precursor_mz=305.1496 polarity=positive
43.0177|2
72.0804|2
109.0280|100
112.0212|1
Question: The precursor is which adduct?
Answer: [M+H]+
Question: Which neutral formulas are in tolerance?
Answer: C16H20N2O4 (+0.1 ppm), C8H22ClFN6O3 (-0.9 ppm), C11H23F3N2O2S (-3.0 ppm), C10H21N6O3P (+3.4 ppm); 15 CHNOPSFCl formulas within 5 ppm
Question: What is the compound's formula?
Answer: C16H20N2O4
Question: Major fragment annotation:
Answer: 109.0280 C6H5O2+
Question: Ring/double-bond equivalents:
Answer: 8
Question: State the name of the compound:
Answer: 2-methyl-N-{4-[(2-methyl-3-furoyl)amino]butyl}-3-furamide
Question: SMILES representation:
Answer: Cc1occc1C(=O)NCCCCNC(=O)c1ccoc1C
Question: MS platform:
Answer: Orbitrap ID-X
Question: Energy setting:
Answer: NCE 60%
